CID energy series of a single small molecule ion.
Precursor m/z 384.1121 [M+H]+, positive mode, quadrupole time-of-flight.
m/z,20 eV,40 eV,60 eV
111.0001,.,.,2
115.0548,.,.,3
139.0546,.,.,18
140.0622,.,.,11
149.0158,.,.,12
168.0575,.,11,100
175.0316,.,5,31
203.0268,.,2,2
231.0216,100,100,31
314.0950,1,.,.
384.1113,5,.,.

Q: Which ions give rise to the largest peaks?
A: 231.0216 C13H8ClO2+, 175.0316 C11H8Cl+, 140.0622 C11H8+, 139.0546 C11H7+
Q: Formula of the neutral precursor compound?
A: C20H18ClN3O3
Q: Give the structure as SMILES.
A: O=C(c1ccc(Oc2cccc(Cl)c2)cc1)N1CCCCC1c1ncon1
Q: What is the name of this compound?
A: 1-[4-(3-chlorophenoxy)benzoyl]-2-(1,2,4-oxadiazol-3-yl)piperidine
